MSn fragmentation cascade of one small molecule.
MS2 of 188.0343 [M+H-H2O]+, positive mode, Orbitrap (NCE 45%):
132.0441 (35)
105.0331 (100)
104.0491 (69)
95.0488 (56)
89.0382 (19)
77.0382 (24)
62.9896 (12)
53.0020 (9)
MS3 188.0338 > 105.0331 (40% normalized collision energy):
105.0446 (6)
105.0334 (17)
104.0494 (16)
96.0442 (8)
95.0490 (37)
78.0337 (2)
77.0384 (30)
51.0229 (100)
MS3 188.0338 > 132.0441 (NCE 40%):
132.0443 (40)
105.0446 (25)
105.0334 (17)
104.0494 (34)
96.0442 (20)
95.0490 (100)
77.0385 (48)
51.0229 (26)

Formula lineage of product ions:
C10H6NO3+ -(C2O2)-> C8H6NO+
Formula: C10H7NO4
Smiles: O=C(O)c1ccc(-c2ccco2)[nH]c1=O
